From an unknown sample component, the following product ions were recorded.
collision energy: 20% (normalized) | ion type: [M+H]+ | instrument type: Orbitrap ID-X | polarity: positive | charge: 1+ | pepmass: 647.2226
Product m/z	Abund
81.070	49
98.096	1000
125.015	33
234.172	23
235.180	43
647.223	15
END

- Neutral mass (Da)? 646.2163
- Molecular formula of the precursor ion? C30H40ClN6O4S2+
- What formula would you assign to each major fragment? 125.015 C7H6Cl+; 98.096 C6H12N+; 81.070 C6H9+
- What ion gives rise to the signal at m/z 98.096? C6H12N+
- For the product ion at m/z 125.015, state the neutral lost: C23H34N6O4S2
- Telltale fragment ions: 125.015 = chlorobenzyl
- Which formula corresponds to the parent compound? C30H39ClN6O4S2
- Degree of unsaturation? 14
- Functional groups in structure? primary amine, sulfonamide, benzene ring, pyrimidine, aryl chloride
- Which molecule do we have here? Deltasonamide 2
- Structure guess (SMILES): CNc1nccc(CN(C2CCC(N)CC2)S(=O)(=O)c2ccc(S(=O)(=O)N(Cc3ccc(Cl)cc3)C3CCCC3)cc2)n1
